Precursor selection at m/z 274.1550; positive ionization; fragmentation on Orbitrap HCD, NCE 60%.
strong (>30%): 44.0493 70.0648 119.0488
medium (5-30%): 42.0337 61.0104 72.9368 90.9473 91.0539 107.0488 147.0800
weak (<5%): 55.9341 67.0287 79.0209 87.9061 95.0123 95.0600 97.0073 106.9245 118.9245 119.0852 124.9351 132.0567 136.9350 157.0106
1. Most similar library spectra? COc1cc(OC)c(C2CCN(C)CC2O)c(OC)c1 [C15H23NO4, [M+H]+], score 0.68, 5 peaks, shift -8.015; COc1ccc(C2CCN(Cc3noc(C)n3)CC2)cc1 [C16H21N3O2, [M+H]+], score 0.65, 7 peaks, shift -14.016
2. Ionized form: [M+H]+
3. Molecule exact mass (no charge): 273.1477
4. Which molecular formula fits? C15H19N3O2
5. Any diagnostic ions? 91.0539 = benzyl/tropylium
6. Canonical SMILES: Cc1nc(CN2CCC(c3ccc(O)cc3)CC2)no1
7. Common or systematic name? 4-{1-[(5-methyl-1,2,4-oxadiazol-3-yl)methyl]piperidin-4-yl}phenol
